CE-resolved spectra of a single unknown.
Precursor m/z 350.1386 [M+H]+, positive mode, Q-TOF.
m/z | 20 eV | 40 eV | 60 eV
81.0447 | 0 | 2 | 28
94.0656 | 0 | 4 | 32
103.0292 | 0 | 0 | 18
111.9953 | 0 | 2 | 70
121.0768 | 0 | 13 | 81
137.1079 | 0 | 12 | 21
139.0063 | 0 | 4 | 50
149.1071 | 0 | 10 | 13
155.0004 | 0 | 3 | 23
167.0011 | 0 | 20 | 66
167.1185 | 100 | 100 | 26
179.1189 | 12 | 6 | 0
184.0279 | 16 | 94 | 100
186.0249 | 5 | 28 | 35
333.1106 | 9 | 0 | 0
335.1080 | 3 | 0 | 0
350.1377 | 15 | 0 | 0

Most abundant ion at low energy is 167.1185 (C9H15N2O+); at high energy it is 184.0279 (C7H7ClN3O+).
Fragments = 184.0279 C7H7ClN3O+, 167.1185 C9H15N2O+, 167.0011 C7H4ClN2O+, 155.0004 C6H4ClN2O+, 149.1071 C9H13N2+, 139.0063 C6H4ClN2+, 137.1079 C8H13N2+, 121.0768 C7H9N2+
Formula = C16H20ClN5O2
Smiles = CCn1nccc1C1OCCC1CNc1ncc(C(N)=O)cc1Cl
